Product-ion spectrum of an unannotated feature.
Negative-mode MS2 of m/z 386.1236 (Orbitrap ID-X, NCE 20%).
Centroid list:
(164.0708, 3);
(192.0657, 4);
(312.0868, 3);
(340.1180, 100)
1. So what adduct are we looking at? [M+HCOO]-
2. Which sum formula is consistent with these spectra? C19H19NO5
3. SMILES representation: COC(=O)c1ccc(C(=O)NCC2(O)CCOc3ccccc32)cc1
